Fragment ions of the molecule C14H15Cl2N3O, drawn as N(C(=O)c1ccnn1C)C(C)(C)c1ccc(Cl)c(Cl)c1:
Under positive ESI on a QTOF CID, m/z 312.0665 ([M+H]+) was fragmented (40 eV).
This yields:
83.061 999 C4H7N2+
126.067 751 C5H8N3O+
109.040 138 C5H5N2O+
158.977 123
94.040 72 C4H4N3+
187.008 64 C9H9Cl2+
Collision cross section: 178.8
